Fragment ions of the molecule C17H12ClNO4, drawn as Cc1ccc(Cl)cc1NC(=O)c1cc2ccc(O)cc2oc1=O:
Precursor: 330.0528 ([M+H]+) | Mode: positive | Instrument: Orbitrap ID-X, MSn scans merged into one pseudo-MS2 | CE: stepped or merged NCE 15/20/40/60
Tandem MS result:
- high: 105.0334,189.0181 [C10H5O4+],207.0288
- mid: 51.0229,63.0229,77.0385 [C6H5+],89.0385 [C7H5+],330.0531 [C17H13ClNO4+]
